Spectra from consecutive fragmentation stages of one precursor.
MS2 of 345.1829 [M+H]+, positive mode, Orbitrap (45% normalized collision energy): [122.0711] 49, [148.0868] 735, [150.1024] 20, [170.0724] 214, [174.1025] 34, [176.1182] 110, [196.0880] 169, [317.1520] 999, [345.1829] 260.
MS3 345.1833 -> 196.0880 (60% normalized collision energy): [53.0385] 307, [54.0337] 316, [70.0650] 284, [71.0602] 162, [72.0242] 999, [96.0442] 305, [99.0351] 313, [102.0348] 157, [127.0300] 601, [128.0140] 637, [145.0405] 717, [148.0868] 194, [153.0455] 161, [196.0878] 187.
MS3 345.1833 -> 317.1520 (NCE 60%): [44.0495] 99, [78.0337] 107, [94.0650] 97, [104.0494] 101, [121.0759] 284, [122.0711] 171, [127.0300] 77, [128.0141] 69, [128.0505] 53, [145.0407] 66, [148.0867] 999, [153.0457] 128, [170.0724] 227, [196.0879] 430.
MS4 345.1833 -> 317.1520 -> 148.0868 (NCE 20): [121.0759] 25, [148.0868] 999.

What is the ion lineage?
C17H22FN6O+ -(C8H11N3)-> C9H11FN3O+
C17H22FN6O+ -(C2H4)-> C15H18FN6O+ -(C7H8FN3O)-> C8H10N3+
Question: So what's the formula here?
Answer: C17H21FN6O
Question: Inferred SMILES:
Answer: Cc1nc(N2CCN(c3cc(C4CCC4)ncn3)CC2)[nH]c(=O)c1F
